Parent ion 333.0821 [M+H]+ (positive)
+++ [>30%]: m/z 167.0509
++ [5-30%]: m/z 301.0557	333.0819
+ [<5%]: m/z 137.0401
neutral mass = 332.0743
formula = C15H13FN4O2S
fragments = 301.0557 C14H10FN4OS+, 167.0509 C9H8FO2+
smiles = COC(=O)c1ccc(F)c(CSc2ncnc3c2cnn3C)c1
instrument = Bruker timsTOF Pro 2
collision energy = 20 eV
ccs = 173.5
